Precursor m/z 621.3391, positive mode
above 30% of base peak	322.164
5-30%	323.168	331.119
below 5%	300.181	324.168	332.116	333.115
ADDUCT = [2M+Na]+
FORMULA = C16H21N5O
INSTRUMENT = Bruker timsTOF Pro 2
COLLISION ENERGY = 40 eV
CCS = 227.7
